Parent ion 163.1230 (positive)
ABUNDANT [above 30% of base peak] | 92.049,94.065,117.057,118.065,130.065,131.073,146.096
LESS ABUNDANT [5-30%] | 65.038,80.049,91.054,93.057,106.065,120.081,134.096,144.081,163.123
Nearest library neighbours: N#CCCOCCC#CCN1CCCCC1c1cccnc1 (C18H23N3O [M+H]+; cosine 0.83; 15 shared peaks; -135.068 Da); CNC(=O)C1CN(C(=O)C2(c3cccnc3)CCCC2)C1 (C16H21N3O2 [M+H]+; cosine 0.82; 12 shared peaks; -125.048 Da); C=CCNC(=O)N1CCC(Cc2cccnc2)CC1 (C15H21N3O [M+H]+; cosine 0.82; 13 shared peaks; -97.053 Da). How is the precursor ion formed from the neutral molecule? [M+H]+. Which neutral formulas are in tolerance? C10H14N2 (+0.2 ppm). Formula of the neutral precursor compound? C10H14N2. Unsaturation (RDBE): 5. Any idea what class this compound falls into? Alkaloids and derivatives. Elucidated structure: c1cncc(C2CCCCN2)c1. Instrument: Orbitrap ID-X. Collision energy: NCE 45.
